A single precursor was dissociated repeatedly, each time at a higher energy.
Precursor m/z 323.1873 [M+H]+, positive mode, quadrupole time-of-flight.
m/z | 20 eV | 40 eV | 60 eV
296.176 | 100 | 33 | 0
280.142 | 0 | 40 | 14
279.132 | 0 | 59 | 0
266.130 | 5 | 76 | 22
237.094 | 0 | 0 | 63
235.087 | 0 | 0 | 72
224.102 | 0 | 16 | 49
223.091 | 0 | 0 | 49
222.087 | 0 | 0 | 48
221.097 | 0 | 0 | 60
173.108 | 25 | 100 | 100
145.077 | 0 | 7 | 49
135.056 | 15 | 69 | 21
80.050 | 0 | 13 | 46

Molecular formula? C19H22N4O
Candidate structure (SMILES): CCc1ncncc1C(=O)N1CCN(C2CC2)c2c(C)cccc21
